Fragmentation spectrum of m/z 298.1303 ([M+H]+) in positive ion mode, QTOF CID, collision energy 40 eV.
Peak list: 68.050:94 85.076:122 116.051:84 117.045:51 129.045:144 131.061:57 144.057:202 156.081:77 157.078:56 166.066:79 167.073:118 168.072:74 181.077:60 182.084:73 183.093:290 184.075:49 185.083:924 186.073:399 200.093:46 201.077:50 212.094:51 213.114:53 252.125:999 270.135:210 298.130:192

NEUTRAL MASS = 297.1226
PRECURSOR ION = C15H16N5O2+
FORMULA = C15H15N5O2
RDBE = 11
NAME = (2R)-1-{3-methyl-[1,2,4]triazolo[3,4-a]phthalazin-6-yl}pyrrolidine-2-carboxylic acid
SMILES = Cc1nnc2c3ccccc3c(N3CCCC3C(=O)O)nn12
